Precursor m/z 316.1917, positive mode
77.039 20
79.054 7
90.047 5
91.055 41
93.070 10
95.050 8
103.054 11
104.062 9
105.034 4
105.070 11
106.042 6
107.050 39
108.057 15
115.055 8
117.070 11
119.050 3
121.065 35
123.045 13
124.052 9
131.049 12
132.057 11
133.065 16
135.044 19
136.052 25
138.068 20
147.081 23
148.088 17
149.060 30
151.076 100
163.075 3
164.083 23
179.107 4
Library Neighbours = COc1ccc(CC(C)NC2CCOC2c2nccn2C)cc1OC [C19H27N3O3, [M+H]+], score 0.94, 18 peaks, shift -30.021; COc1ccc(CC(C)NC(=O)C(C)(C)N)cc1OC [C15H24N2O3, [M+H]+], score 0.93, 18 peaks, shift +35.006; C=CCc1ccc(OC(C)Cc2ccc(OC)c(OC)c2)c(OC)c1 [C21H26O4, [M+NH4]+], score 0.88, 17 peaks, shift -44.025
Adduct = [M+H]+
Neutral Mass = 315.1834
Formula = C19H25NO3
Smiles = COc1ccc(CC(C)NC(=O)C2CC3C=CC2C3)cc1OC
Instrument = Bruker timsTOF Pro 2
Collision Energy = 60 eV
Ccs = 174.9
